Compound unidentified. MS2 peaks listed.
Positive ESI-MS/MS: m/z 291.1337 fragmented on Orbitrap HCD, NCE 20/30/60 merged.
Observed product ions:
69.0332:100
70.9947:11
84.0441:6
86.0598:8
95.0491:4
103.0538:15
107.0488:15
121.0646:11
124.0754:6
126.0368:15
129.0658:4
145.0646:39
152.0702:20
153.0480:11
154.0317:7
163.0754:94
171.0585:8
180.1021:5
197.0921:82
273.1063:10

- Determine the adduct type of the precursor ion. [M+H]+
- Neutral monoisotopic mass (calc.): 290.1267
- Determine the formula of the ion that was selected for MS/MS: C15H19N2O4+
- What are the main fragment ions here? 197.0921 C9H13N2O3+, 163.0754 C10H11O2+, 152.0702 C8H10NO2+, 145.0646 C10H9O+, 69.0332 C4H5O+
- Give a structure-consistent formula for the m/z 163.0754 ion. C10H11O2+
- Loss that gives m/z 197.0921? C6H6O
- Which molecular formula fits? C15H18N2O4
- Sum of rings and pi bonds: 8
- Present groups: amide; imide; benzene ring
- 2D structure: c1ccccc1OCCCC(=O)NC1CCC(=O)NC1=O
